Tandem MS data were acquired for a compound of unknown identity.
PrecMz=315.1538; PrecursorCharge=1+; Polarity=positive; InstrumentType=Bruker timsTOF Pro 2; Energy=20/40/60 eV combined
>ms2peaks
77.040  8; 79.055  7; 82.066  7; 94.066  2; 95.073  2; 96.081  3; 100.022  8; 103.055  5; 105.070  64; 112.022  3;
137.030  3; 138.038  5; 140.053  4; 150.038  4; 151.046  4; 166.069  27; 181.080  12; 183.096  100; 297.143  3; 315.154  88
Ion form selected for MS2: [M+H]+
Monoisotopic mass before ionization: 314.1453
Annotate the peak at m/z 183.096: C9H15N2S+
Name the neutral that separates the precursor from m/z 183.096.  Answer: C9H8O
Molecular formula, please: C18H22N2OS
Total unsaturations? 9
Contained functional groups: amide, benzene ring, piperidine, thiazole
What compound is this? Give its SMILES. c1(CC(=O)N2CCC(c3ncc(C)s3)CC2)ccccc1C
Identify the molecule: 1-[4-(5-methyl-1,3-thiazol-2-yl)piperidin-1-yl]-2-(2-methylphenyl)ethan-1-one
